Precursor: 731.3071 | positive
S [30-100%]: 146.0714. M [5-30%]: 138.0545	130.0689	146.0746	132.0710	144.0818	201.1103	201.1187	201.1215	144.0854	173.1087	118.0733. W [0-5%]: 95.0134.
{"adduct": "[2M+H]+", "formula": "C19H19N5O3", "precursor_ion": "C38H39N10O6+", "fragments": "146.0714 C8H8N3+; 138.0545 C7H8NO2+; 95.0134 C5H3O2+", "name": "N-{1-oxo-1-[3-(4-phenyl-1H-1,2,3-triazol-1-yl)azetidin-1-yl]propan-2-yl}furan-3-carboxamide", "smiles": "CC(NC(=O)c1ccoc1)C(=O)N1CC(n2cc(-c3ccccc3)nn2)C1", "instrument": "Bruker timsTOF Pro 2", "collision_energy": "60 eV", "ccs": "263.5"}
